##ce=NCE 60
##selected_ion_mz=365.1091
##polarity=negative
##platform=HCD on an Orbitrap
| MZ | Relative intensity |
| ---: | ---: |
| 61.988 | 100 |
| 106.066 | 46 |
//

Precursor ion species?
[M+Cl]-
Candidate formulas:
C18H22N2O2S (-1.5 ppm), C16H16F2N6 (-2.3 ppm), C11H25ClFN4O2P (+2.8 ppm), C14H25ClF2O4 (-3.8 ppm), C10H21ClF2N6O2 (+4.4 ppm); 29 CHNOPSFCl formulas within 5 ppm
Assigned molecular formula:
C18H22N2O2S
